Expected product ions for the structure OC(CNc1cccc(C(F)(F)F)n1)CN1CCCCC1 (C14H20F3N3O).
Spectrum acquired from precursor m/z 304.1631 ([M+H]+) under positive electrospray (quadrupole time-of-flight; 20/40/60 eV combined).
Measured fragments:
98.097 <38>
124.113 <20>
128.031 <7>
142.123 <7>
146.022 <5>
155.042 <17>
175.048 <28>
181.058 <4>
201.064 <12>
219.074 <19>
286.153 <4>
304.164 <100>
Ion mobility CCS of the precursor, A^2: 165.3
